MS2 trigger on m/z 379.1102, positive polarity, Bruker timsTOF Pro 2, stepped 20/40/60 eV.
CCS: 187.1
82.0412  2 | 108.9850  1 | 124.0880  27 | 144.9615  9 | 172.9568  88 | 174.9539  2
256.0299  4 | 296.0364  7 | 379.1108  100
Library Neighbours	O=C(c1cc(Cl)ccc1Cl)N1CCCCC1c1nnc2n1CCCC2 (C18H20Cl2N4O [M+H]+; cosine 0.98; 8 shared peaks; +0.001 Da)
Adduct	[M+H]+
Neutral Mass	378.1014
Candidate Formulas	C14H28Cl2O5S (-1.4 ppm), C18H20Cl2N4O (+4.0 ppm), C21H18F4S (-9.6 ppm); 156 CHNOPSFCl formulas within 10 ppm
Formula	C18H20Cl2N4O
Precursor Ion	C18H21Cl2N4O+
Fragments	256.0299 C12H12Cl2NO+; 172.9568 C7H3Cl2O+; 144.9615 C6H3Cl2+; 124.0880 C6H10N3+
Smiles	O=C(c1ccc(Cl)cc1Cl)N1CCCCC1c1nnc2n1CCCC2
